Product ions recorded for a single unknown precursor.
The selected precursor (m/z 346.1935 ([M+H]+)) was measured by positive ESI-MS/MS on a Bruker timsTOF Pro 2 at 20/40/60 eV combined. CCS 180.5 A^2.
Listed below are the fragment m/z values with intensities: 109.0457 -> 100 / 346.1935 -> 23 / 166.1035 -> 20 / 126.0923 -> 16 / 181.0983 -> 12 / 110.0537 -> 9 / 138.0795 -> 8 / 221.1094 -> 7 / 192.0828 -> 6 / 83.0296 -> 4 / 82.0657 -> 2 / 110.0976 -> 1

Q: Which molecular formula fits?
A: C19H24FN3O2
Q: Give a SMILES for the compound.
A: CCc1noc(CC)c1CNC(=O)N(Cc1ccccc1F)C1CC1
